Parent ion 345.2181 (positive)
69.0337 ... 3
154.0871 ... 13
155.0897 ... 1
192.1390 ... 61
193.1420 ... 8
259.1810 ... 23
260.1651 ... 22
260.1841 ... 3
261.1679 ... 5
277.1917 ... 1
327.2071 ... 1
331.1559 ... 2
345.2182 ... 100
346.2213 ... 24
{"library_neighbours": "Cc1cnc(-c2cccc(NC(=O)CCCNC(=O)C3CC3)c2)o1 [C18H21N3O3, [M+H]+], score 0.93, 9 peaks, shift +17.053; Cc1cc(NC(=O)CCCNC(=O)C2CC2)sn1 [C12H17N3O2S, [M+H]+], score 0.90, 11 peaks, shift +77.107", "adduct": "[M+H]+", "formula": "C20H28N2O3", "fragments": "260.1651 C16H22NO2+, 259.1810 C16H23N2O+, 192.1390 C12H18NO+", "smiles": "COc1ccccc1CC1CCCN1C(=O)CCCNC(=O)C1CC1", "instrument": "Bruker timsTOF Pro 2", "collision_energy": "20 eV", "ccs": "181.9"}
